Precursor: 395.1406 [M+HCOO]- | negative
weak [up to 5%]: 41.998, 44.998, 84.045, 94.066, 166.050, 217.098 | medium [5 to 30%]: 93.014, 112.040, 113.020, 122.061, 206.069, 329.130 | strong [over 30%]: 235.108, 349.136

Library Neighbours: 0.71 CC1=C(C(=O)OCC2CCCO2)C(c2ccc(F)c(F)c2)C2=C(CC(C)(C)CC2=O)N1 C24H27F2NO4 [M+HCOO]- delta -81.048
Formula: C18H20F2N2O3
Precursor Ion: C19H21F2N2O5-
Diagnostic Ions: 41.998 = cyanate
Smiles: CCc1cc(C(=O)NC(CC)C(O)c2c(F)cccc2F)cc(=O)[nH]1
Instrument: Orbitrap ID-X
Collision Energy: NCE 15/20/60 merged
